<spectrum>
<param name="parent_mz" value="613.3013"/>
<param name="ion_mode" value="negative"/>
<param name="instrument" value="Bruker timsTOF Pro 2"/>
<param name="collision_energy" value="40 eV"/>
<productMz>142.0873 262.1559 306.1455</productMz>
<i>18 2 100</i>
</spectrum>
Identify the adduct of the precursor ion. [2M-H]-. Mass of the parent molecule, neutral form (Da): 307.1532. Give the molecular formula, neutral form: C15H21N3O4. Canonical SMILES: O=C(CCc1nc(C2CC2)no1)NC1(C(=O)O)CCCCC1.
